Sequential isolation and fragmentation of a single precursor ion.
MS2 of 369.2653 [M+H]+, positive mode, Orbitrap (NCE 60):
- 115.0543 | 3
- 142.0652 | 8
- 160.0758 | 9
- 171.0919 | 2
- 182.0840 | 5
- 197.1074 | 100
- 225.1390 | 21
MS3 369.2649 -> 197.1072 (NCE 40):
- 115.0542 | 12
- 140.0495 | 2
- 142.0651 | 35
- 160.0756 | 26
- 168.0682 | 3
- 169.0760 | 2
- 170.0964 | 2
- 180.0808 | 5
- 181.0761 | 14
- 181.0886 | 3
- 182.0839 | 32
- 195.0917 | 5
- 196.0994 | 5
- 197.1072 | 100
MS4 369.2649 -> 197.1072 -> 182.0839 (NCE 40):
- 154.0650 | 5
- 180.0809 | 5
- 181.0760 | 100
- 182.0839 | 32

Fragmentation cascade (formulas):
C22H33N4O+ -(C9H20N2O)-> C13H13N2+ -(CH3)-> C12H10N2+
{"formula": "C22H32N4O", "smiles": "OC(CNCc1cc2ccccc2nc1N1CCCCC1)CN1CCCC1"}
